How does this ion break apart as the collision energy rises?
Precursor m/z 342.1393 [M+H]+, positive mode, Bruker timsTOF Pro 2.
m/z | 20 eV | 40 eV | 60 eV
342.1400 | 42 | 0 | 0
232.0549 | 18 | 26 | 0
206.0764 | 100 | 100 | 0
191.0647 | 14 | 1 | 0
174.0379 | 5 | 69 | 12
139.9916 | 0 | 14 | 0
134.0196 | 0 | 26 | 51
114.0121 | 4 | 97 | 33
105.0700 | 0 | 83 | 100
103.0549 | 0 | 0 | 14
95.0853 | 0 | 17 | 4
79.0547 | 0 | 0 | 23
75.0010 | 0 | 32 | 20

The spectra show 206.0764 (C10H12N3S+) as the strongest signal at low energy, with 105.0700 (C8H9+) taking its place at high energy.
1. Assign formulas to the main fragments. 232.0549 C11H10N3OS+, 206.0764 C10H12N3S+, 191.0647 C10H11N2S+, 174.0379 C10H8NS+, 139.9916 C4H2N3OS+, 114.0121 C3H4N3S+, 105.0700 C8H9+, 103.0549 C8H7+
2. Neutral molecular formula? C17H19N5OS
3. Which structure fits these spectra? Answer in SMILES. O=C(Nc1nnc(Cc2ccc(C)cc2)s1)NC1CCCC1C#N
